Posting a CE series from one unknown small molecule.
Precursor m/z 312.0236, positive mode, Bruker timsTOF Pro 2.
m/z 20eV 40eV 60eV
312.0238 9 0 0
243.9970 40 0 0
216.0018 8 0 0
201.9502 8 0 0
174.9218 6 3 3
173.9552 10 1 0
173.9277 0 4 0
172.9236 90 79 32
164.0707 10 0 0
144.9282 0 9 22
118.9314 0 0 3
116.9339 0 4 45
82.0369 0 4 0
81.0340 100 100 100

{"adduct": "[M+H]+", "formula": "C13H14BrNO3", "smiles": "CC(C)N(Cc1ccco1)C(=O)c1coc(Br)c1"}
